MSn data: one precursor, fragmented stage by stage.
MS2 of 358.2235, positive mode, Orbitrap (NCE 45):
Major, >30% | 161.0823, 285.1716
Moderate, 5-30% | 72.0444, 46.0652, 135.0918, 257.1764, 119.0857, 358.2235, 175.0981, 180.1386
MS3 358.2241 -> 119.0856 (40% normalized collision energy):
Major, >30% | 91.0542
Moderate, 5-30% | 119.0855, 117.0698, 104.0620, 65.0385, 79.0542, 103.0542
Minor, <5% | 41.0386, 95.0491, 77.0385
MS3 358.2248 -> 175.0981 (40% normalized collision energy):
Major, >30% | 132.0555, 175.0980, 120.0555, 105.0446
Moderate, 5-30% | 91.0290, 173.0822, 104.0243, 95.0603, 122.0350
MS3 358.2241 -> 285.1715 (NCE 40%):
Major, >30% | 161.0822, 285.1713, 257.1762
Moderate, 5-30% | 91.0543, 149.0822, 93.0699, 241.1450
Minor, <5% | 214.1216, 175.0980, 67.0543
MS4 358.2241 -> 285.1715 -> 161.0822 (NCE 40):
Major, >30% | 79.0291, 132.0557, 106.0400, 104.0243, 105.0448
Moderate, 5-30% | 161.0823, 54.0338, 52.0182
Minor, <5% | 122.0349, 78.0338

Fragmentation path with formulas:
C19H28N5O2+ -(C10H17N5O2)-> C9H11+
C19H28N5O2+ -(C10H17NO2)-> C9H11N4+
C19H28N5O2+ -(C3H7NO)-> C16H21N4O+ -(C8H12O)-> C8H9N4+
ADDUCT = [M+H]+
FORMULA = C19H27N5O2
SMILES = CCc1nc(C#N)cc(N2CCC(C3CCC(C(=O)N(C)C)O3)CC2)n1
